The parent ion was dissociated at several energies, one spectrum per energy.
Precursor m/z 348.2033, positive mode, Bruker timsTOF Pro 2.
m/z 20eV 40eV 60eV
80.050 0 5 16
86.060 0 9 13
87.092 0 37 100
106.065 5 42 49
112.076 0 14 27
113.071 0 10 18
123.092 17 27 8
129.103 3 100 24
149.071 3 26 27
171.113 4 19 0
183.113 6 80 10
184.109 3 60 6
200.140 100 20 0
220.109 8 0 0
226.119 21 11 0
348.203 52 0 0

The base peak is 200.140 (C9H18N3O2+) when the collision energy is low and 87.092 (C4H11N2+) when it is high.
Question: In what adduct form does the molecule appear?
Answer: [M+H]+
Question: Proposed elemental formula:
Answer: C17H25N5O3
Question: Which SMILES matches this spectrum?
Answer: CC(=O)N1CCN(C(=O)CCNC(=O)NC(C)c2cccnc2)CC1
